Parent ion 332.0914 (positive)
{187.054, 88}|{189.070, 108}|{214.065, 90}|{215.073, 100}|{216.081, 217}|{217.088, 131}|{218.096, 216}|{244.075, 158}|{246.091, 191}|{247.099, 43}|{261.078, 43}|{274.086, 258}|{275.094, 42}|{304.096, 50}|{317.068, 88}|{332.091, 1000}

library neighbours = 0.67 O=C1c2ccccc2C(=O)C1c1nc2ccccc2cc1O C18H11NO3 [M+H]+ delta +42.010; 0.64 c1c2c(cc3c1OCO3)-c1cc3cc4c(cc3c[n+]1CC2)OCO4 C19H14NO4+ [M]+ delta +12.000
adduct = [M]+
formula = C20H14NO4+
fragments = 274.086 C18H12NO2+; 246.091 C17H12NO+; 244.075 C17H10NO+
class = Benzophenanthridine alkaloids / Quaternary benzophenanthridine alkaloids
smiles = C[n+]1cc2c3c(ccc2c2ccc4cc5c(cc4c21)OCO5)OCO3
name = Sanguinarine
instrument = Orbitrap ID-X, MSn scans merged into one pseudo-MS2
collision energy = merged NCE 20/40/60
